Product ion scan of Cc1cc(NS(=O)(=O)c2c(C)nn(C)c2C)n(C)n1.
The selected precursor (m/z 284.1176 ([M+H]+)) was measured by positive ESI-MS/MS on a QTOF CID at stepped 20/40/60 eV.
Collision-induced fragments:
# S (30-100%)
110.072, 111.092, 174.034, 284.118
# M (5-30%)
83.061, 173.039
# W (0-5%)
109.077, 176.030
